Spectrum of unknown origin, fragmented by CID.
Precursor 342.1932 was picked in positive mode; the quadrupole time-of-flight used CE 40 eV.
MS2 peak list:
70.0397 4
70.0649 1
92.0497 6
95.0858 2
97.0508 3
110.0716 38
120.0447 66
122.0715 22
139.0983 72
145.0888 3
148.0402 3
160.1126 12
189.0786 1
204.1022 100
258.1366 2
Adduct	[M+H]+
Formula	C18H23N5O2
Smiles	CC(C)(C)C(=O)Nc1ccccc1C(=O)NCc1nncn1C1CC1
